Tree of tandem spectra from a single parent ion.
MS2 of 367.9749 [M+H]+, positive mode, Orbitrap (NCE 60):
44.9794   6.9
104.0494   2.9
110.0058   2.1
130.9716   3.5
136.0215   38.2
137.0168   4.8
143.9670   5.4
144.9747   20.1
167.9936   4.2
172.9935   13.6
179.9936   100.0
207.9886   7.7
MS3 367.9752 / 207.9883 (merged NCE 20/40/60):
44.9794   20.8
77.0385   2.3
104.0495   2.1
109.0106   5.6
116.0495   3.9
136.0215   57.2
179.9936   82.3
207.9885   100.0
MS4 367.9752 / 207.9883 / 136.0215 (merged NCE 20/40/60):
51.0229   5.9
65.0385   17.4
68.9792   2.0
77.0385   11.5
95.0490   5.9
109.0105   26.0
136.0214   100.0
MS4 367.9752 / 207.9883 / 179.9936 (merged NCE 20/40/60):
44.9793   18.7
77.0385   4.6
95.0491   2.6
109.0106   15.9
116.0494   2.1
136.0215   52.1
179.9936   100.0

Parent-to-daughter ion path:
C14H11ClN3OS3+, minus C5H5ClN2S gives C9H6NOS2+, minus C2OS gives C7H6NS+
C14H11ClN3OS3+, minus C5H5ClN2S gives C9H6NOS2+, minus CO gives C8H6NS2+
Formula	C14H10ClN3OS3
Name	2-(1,3-benzothiazol-2-ylsulfanyl)-N'-[(E)-(5-chlorothiophen-2-yl)methylidene]acetohydrazide
Smiles	O=C(CSc1nc2ccccc2s1)NN=Cc1ccc(Cl)s1
